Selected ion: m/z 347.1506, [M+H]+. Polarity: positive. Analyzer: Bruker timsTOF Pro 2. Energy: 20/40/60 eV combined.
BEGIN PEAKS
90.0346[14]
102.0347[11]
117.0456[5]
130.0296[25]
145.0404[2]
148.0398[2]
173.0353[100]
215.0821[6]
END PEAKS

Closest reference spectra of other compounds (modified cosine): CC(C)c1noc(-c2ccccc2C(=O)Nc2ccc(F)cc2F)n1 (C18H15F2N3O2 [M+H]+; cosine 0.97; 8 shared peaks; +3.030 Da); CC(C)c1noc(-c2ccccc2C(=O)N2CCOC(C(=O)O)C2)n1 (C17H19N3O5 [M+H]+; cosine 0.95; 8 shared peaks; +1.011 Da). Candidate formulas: C20H18N4O2 (+1.0 ppm), C14H25F3O4S (+2.2 ppm), C13H15FN10O (+5.5 ppm); 72 CHNOPSFCl formulas within 10 ppm. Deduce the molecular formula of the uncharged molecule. C20H18N4O2. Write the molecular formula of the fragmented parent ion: C20H19N4O2+. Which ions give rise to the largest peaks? 215.0821 C12H11N2O2+; 173.0353 C9H5N2O2+; 130.0296 C8H4NO+; 102.0347 C7H4N+; 90.0346 C6H4N+. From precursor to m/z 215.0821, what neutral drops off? C8H8N2. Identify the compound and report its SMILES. CC(C)c1noc(-c2ccccc2C(=O)Nc2ccc(CC#N)cc2)n1.
